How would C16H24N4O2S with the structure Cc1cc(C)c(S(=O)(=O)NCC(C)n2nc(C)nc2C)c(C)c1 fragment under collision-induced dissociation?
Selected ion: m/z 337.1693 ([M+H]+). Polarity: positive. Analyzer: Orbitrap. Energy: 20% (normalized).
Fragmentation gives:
# Mass|Relative intensity|Annotation
98.0711|34|C4H8N3+
137.0960|4|
147.0916|5|
183.0475|11|C9H11O2S+
217.0756|4|C7H13N4O2S+
240.1054|13|C12H18NO2S+
337.1693|100|C16H25N4O2S+
